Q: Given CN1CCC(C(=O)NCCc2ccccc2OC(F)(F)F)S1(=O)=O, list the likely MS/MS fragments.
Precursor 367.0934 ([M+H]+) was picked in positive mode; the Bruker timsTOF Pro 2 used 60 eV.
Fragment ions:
103.055=100 C8H7+ / 77.039=30 /
123.061=10 / 189.052=6 C9H8F3O+ /
149.040=5 / 102.047=4 /
82.066=4 C5H8N+ / 128.050=3
Ion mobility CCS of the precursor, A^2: 173.8
